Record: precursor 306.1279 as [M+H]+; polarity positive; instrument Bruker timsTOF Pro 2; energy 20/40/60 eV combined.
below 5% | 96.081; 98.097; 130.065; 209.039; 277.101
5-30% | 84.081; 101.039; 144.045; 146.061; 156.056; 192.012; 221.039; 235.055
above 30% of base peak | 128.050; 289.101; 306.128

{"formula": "C15H19N3O2S", "precursor_ion": "C15H20N3O2S+", "fragments": "289.101 C15H17N2O2S+; 235.055 C11H11N2O2S+; 221.039 C10H9N2O2S+; 209.039 C9H9N2O2S+; 192.012 C9H6NO2S+; 128.050 C9H6N+; 96.081 C6H10N+; 84.081 C5H10N+", "diagnostic_ions": "84.081 = tetrahydropyridinium (piperidine type)", "smiles": "NCC1CCCCN1S(=O)(=O)c1cccc2cnccc12"}
